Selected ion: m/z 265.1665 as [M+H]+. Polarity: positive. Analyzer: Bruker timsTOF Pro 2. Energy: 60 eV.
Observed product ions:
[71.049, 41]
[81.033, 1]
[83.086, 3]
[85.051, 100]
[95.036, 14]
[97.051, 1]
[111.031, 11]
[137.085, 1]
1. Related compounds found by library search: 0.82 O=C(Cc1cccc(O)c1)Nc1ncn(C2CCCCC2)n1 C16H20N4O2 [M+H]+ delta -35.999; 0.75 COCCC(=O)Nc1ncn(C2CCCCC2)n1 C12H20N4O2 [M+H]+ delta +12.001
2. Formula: C13H20N4O2
3. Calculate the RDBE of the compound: 6
4. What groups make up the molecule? amide
5. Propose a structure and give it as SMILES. C1CCCC(n2cnc(NC(=O)C3CCCO3)n2)C1
